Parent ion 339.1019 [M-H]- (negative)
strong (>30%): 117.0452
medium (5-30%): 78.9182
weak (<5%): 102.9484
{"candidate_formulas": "C18H17ClN4O (+0.3 ppm), C15H17F5O3 (-1.8 ppm), C10H20F4N2O4S (+3.5 ppm), C16H22ClN2O2P (-4.6 ppm); 42 CHNOPSFCl formulas within 5 ppm", "formula": "C18H17ClN4O", "smiles": "c12ccccc1n(C1CN(C(=O)NCc3ccc(Cl)cc3)C1)cn2", "instrument": "Orbitrap ID-X", "collision_energy": "60% (normalized)"}
